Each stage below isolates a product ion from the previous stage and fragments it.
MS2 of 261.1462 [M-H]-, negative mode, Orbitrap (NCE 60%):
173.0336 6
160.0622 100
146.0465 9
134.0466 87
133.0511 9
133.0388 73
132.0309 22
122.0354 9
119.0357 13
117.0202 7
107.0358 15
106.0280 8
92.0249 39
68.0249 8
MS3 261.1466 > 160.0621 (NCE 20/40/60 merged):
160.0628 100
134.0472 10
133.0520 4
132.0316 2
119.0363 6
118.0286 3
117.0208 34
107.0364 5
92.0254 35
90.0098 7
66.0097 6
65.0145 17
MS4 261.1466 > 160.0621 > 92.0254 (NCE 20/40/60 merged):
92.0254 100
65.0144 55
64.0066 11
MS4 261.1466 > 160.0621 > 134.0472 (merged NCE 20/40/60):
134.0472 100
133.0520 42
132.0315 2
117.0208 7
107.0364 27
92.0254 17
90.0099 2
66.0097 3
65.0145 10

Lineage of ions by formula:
C12H17N6O- -(C5H11NO)-> C7H6N5- -(C2H2)-> C5H4N5-
What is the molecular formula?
C12H18N6O
Annotated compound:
N-tert-butyl-2-[(7H-purin-6-yl)amino]propanamide
Structure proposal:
CC(C)(C)NC(=O)C(C)Nc1ncnc2nc[nH]c12
